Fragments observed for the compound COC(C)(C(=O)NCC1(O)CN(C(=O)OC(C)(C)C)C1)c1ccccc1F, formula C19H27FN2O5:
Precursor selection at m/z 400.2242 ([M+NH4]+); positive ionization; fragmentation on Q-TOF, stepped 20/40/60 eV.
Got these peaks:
LARGE: 129.0655 [C5H9N2O2+] 174.0547 [C10H8NO2+] 295.1094 [C14H16FN2O4+]. MEDIUM: 133.0071 137.0649 [C8H8FN+] 209.0849 [C11H12FNO2+] 261.1080 327.1378 [C15H20FN2O5+] 334.2161.
